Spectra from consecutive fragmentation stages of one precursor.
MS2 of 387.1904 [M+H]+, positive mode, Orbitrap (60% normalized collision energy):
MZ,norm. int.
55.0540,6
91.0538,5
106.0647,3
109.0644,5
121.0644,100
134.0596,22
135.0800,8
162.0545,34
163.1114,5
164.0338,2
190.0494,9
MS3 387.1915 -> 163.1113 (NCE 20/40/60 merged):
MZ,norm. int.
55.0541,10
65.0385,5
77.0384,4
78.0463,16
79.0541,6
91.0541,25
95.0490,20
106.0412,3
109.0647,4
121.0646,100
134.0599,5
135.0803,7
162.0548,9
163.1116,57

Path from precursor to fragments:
C21H27N2O5+ -(C10H12N2O4)-> C11H15O+
FORMULA: C21H26N2O5
CLASS: Benzoxazines / Benzoxazinones
SMILES: COc1ccc(CC(C)(C)NCC(O)c2cc(O)cc3c2OCC(=O)N3)cc1
NAME: Olodaterol
